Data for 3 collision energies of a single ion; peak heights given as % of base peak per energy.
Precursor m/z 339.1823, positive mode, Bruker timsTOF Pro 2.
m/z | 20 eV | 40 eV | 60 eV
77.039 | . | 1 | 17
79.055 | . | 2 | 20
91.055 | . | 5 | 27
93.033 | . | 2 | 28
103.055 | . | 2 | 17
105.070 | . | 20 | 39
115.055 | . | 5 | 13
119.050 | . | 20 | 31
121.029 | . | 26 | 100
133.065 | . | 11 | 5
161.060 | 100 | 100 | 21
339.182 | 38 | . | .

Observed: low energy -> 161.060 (C10H9O2+) base peak; high energy -> 121.029 (C7H5O2+) base peak.
- Determine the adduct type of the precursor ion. [M+H]+
- Write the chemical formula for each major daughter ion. 161.060 C10H9O2+; 133.065 C9H9O+; 121.029 C7H5O2+; 119.050 C8H7O+; 115.055 C9H7+; 105.070 C8H9+; 103.055 C8H7+; 93.033 C6H5O+
- Formula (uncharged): C19H22N4O2
- What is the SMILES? C=CCOc1ccc(C(=O)N2CCC(Nc3cccnn3)CC2)cc1
